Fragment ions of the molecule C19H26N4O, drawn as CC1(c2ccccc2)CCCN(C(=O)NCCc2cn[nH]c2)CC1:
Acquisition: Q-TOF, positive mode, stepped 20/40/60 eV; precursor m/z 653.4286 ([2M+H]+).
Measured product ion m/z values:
327.2187 (999) "C19H27N4O+"
216.1389 (300) "C14H18NO+"
190.1598 (174) "C13H20N+"
Collision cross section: 248.1
